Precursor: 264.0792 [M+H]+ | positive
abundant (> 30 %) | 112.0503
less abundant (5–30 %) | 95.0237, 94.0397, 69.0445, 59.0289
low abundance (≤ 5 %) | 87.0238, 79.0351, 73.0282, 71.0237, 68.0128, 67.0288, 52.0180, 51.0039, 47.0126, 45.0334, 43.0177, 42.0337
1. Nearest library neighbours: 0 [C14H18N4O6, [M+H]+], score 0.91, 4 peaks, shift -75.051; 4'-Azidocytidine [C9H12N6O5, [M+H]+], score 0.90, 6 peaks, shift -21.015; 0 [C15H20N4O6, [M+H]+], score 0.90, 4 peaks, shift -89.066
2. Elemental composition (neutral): C9H11F2N3O4
3. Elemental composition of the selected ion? C9H12F2N3O4+
4. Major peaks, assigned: 112.0503 C4H6N3O+; 95.0237 C4H3N2O+; 59.0289 C3H4F+
5. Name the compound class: Pyrimidine nucleosides / Pyrimidine 2-deoxyribonucleosides
6. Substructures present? alcohol, pyrimidine
7. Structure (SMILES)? Nc1ccn(C2OC(CO)C(O)C2(F)F)c(=O)n1
8. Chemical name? gemcitabine
9. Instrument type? Orbitrap ID-X
10. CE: NCE 60%
